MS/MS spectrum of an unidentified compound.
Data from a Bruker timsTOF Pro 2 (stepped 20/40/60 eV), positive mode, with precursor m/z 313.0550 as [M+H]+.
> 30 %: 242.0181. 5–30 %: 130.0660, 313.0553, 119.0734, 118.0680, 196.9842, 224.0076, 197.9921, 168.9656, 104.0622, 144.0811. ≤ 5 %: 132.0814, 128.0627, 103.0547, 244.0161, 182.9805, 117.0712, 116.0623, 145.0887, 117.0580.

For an [M+H]+ ion, the uncharged species has mass 313.0550 - 1.0073 = 312.0477 Da.
Allowing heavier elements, C13H17BrN2O2 fits at +1.2 ppm (RDBE 6).
The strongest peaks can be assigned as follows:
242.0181 C10H13BrNO+, loss of C3H5NO
224.0076 C10H11BrN+, loss of C3H7NO2
197.9921 C8H9BrN+, loss of C5H9NO2
196.9842 C8H8BrN+, loss of C5H10NO2
168.9656 C7H6Br+, loss of C6H12N2O2
144.0811 C10H10N+, loss of C3H8BrNO2
132.0814 C9H10N+, loss of C4H8BrNO2
130.0660 C9H8N+, loss of C4H10BrNO2
104.0622 C8H8+, loss of C5H10BrN2O2
Fragment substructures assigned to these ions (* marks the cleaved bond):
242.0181 *N1CCOC(c2cccc(Br)c2)C1
168.9656 *C(*)c1cccc(Br)c1
Annotated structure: 2-(3-bromophenyl)-N-ethylmorpholine-4-carboxamide (C13H17BrN2O2), N1(C(=O)NCC)CCOC(c2cccc(Br)c2)C1
